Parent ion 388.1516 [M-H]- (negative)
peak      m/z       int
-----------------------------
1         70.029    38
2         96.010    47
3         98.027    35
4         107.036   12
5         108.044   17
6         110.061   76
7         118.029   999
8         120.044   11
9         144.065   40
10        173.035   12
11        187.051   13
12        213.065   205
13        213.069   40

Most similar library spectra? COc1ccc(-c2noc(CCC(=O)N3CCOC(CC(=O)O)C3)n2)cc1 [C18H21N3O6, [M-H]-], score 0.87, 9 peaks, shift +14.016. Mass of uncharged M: 389.1587. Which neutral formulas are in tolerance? C19H23N3O6 (+0.5 ppm), C12H29ClN5O5P (-1.6 ppm), C18H32NO2PS2 (-6.0 ppm); 100 CHNOPSFCl formulas within 10 ppm. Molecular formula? C19H23N3O6. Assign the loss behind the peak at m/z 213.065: C7H13NO4. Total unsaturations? 10. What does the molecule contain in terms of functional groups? carboxylic acid; amide; benzene ring; morpholine. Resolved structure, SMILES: CCOc1ccc(-c2noc(CCC(=O)N3CCOC(CC(=O)O)C3)n2)cc1. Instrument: Bruker timsTOF Pro 2. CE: 60 eV. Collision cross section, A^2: 196.0.
